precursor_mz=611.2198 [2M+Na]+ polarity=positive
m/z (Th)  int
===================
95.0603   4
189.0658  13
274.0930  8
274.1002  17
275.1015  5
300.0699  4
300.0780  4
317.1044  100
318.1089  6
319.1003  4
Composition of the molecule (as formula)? C13H18N4O2S
Precursor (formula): C26H36N8NaO4S2+
What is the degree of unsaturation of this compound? 7
Structure, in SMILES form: Cc1nc(C2CCCN2C(=O)C2(NC(N)=O)CC2)cs1
Which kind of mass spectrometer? Bruker timsTOF Pro 2
Energy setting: 60 eV
Collision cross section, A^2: 237.0
